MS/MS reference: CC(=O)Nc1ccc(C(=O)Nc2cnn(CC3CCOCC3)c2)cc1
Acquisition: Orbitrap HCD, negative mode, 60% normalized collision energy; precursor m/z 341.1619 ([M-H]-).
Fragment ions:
MZ | Intensity | Ion
----- | ----- | -----
341.1609 | 6 | C18H21N4O3-
299.1503 | 4 | C16H19N4O2-
242.0799 | 9 | 
227.0565 | 13 | C11H7N4O2-
215.0692 | 4 | 
177.0661 | 3 | C9H9N2O2-
162.0555 | 3 | C9H8NO2-
161.0474 | 3 | 
134.0604 | 89 | C8H8NO-
134.0240 | 3 | 
133.0526 | 11 | 
122.0242 | 2 | 
108.0197 | 38 | C4H2N3O-
92.0499 | 100 | C6H6N-
41.9980 | 7 | CNO-
41.0028 | 3 | C2HO-
